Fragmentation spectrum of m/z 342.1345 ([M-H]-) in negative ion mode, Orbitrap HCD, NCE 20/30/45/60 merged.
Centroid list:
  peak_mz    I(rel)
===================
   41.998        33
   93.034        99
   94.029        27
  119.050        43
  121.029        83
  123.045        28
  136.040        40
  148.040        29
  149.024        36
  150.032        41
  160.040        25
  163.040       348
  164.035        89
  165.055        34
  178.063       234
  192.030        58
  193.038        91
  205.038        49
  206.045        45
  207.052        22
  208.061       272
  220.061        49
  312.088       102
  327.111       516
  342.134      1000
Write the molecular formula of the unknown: C19H21NO5
What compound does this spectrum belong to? N-Trans-Sinapoyltyramine
Can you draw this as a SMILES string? COc1cc(C=CC(=O)NCCc2ccc(O)cc2)cc(OC)c1O
